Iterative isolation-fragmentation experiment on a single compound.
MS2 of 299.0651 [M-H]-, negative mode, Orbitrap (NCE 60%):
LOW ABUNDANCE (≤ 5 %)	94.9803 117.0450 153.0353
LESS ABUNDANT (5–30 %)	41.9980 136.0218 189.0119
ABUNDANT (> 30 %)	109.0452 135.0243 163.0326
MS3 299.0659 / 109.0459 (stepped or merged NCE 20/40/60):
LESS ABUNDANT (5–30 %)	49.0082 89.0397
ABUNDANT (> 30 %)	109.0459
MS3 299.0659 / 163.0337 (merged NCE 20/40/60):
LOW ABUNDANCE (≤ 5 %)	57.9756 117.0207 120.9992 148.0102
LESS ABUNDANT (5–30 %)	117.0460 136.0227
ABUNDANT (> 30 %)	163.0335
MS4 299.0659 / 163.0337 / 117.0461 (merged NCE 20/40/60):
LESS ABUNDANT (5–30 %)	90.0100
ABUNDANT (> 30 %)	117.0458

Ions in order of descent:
C16H12FN2OS-, minus C9H6N2OS gives C7H6F-
C16H12FN2OS-, minus C8H5FO gives C8H7N2S-, minus CH2S gives C7H5N2-
{"formula": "C16H13FN2OS", "smiles": "Cc1nc2ccc(NC(=O)Cc3ccc(F)cc3)cc2s1"}
